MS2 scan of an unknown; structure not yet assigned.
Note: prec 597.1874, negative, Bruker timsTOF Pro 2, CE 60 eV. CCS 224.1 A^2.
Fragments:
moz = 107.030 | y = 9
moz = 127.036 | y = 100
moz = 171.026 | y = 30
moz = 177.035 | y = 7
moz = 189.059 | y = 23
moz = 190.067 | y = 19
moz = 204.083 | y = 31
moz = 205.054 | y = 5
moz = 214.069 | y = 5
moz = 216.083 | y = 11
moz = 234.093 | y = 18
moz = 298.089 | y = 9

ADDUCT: [2M-H]-
FORMULA: C14H15F2NO4
NAME: 2-[4-(2,5-difluoro-4-methylbenzoyl)morpholin-2-yl]acetic acid
SMILES: Cc1cc(F)c(C(=O)N2CCOC(CC(=O)O)C2)cc1F
